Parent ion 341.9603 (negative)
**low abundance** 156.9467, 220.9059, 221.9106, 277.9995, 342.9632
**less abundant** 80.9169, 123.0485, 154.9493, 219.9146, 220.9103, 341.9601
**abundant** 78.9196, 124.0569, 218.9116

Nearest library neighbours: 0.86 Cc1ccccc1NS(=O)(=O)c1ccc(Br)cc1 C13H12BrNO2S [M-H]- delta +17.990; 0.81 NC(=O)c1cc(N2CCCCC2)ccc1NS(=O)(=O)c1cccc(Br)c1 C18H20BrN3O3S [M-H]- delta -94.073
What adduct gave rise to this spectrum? [M-H]-
Molecular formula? C13H11BrFNO2S
Major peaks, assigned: 218.9116 C6H4BrO2S-; 124.0569 C7H7FN-; 78.9196 Br-
Contained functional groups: aniline nitrogen; sulfonamide; benzene ring; aryl fluoride; aryl bromide
Top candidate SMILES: Cc1ccc(F)cc1NS(=O)(=O)c1cccc(Br)c1
Instrument: Bruker timsTOF Pro 2
Collision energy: 40 eV
Collision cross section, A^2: 163.2
